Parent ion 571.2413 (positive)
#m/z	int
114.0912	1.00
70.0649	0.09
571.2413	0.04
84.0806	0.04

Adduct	[M+H]+
Candidate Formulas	C29H30N8O5 (+0.2 ppm), C31H39ClF4OS (-1.1 ppm), C18H41ClF2N8O4S2 (-1.5 ppm), C29H33ClF2N6O2 (+3.3 ppm), C30H41Cl2FO5 (+4.4 ppm); 263 CHNOPSFCl formulas within 5 ppm
Formula	C29H30N8O5
Fragments	114.0912 C6H12NO+; 84.0806 C5H10N+; 70.0649 C4H8N+
Groups	amide; tertiary amine; benzene ring; pyridine; morpholine; imidazole
Smiles	CCn1c(-c2nonc2N)nc2cnc(Oc3cccc(NC(=O)c4ccc(OCCN5CCOCC5)cc4)c3)cc21
Instrument	Orbitrap ID-X
Collision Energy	merged NCE 20/45/60
